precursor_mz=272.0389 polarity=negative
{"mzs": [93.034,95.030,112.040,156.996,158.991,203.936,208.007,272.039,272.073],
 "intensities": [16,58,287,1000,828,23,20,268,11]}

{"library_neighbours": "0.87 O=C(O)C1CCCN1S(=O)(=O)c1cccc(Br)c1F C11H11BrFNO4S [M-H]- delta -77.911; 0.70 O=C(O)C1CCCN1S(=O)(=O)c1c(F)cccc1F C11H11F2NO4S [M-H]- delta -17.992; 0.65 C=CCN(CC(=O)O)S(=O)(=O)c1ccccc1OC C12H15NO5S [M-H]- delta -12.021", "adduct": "[M-H]-", "neutral_mass": "273.0471", "candidate_formulas": "C12H5F2N5O (-0.1 ppm), C11H12FNO4S (-3.4 ppm), C9H18Cl2NO2P (+3.5 ppm); 17 CHNOPSFCl formulas within 5 ppm", "formula": "C11H12FNO4S", "fragments": "112.040 C5H6NO2-; 95.030 C6H4F-", "smiles": "C1CCC(C(=O)O)N1S(=O)(=O)c1ccccc1F", "instrument": "Orbitrap ID-X", "collision_energy": "15% (normalized)"}
